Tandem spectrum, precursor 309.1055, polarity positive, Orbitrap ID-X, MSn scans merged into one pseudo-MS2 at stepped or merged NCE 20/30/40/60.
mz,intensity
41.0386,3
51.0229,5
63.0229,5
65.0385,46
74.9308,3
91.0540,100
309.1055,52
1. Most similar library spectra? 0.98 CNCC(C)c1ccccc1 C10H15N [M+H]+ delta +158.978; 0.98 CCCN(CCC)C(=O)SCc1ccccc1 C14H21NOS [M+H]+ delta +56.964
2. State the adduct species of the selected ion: [M+H]+
3. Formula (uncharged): C18H16N2OS
4. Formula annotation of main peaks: 91.0540 C7H7+
5. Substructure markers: 91.0540 = benzyl/tropylium
6. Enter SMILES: Cc1ccc2c(c1)N=C1C(CC(=O)N1Cc1ccccc1)S2
